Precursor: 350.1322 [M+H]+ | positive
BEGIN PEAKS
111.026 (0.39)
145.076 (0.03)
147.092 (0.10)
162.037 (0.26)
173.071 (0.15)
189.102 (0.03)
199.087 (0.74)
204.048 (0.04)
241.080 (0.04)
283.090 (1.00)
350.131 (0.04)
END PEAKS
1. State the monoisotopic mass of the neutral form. 349.1249
2. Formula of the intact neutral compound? C20H19N3OS
3. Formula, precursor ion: C20H20N3OS+
4. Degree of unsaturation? 13
5. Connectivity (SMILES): Cn1ccc2cc(NC(=O)CC(c3ccsc3)n3cccc3)ccc21
6. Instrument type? Orbitrap ID-X
7. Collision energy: 15% (normalized)
